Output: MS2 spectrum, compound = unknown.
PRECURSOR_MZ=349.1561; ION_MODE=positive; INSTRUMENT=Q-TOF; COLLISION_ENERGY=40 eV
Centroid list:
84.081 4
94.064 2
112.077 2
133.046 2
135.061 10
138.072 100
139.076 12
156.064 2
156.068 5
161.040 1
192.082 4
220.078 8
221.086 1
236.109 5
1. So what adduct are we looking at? [M+H]+
2. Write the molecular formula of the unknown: C18H21FN2O4
3. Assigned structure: CN1C(=O)CC(C(=O)N2CCC(C(=O)O)CC2)C1c1ccc(F)cc1
